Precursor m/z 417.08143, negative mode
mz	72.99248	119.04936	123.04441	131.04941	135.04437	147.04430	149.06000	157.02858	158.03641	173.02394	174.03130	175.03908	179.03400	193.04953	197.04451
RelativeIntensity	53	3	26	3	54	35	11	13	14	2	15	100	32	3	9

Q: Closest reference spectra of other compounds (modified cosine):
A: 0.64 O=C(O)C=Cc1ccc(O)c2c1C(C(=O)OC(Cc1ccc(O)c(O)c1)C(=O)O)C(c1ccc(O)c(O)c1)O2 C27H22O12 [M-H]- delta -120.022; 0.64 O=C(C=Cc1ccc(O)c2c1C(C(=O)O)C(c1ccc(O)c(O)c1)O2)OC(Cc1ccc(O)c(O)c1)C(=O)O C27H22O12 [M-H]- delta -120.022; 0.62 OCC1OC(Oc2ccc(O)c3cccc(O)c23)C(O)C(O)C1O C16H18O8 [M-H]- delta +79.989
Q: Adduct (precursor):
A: [M-H]-
Q: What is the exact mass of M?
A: 418.0900
Q: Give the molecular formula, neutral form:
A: C20H18O10
Q: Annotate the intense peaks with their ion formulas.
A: 179.03400 C9H7O4-; 175.03908 C10H7O3-; 174.03130 C10H6O3-; 158.03641 C10H6O2-; 147.04430 C9H7O2-; 135.04437 C8H7O2-; 123.04441 C7H7O2-; 72.99248 C2HO3-
Q: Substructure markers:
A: 179.03400 = caffeate
Q: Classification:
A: Phenylpropanoids and polyketides > Cinnamic acids and derivatives
Q: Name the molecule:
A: Salvianolic acid D
Q: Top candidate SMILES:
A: O=C(O)Cc1c(C=CC(=O)OC(Cc2ccc(O)c(O)c2)C(=O)O)ccc(O)c1O
Q: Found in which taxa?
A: Salvia miltiorrhiza, Salvia chinensis, Salvia officinalis
Q: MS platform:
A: Orbitrap ID-X
Q: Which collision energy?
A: 60% (normalized)
